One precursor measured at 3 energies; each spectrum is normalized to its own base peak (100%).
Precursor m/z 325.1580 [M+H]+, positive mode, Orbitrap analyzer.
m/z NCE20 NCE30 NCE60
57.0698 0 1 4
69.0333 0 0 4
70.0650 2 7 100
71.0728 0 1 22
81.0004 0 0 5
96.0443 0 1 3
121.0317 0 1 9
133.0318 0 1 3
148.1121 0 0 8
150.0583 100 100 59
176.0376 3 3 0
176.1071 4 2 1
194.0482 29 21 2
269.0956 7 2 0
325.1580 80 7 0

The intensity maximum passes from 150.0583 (C5H12NO2S+) at low energy to 70.0650 (C4H8N+) at high energy.
1. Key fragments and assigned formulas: 150.0583 C5H12NO2S+, 71.0728 C4H9N+, 70.0650 C4H8N+
2. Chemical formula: C16H24N2O3S
3. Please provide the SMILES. C(C)(C)(C)c1ccc(NC(=O)N2CCC(S(C)(=O)=O)C2)cc1
